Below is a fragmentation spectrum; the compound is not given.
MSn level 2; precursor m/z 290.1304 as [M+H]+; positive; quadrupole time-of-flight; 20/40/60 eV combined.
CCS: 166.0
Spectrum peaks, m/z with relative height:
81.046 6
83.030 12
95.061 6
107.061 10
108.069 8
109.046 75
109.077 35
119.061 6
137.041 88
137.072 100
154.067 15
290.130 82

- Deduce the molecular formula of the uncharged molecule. C15H16FN3O2
- Structure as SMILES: Cc1c(F)cccc1C(=O)NC1(c2ncc[nH]2)CCOC1
